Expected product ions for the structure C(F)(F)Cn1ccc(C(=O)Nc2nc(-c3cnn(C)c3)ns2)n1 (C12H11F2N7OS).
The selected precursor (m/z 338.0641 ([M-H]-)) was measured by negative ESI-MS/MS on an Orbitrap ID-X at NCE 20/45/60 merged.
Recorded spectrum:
65.0138 (6)
91.0293 (27)
111.0355 (26)
131.0416 (14)
179.0362 (6)
199.0423 (100)
338.0627 (76) C12H10F2N7OS-
